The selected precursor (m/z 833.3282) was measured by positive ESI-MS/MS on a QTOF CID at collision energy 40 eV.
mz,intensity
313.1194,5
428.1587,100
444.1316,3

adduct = [2M+Na]+
neutral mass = 405.1689
formula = C23H23N3O4
precursor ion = C46H46N6NaO8+
fragments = 428.1587 C23H23N3NaO4+
rdbe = 14
